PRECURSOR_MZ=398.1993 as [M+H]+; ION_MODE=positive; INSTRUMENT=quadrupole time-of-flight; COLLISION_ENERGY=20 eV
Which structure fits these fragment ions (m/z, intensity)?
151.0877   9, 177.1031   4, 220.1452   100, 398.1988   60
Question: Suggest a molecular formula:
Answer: C21H24FN5O2
Question: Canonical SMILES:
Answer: c1c(-c2noc(C(C)N3CCN(c4cc(OC)ccn4)CC3)n2)ccc(C)c1F
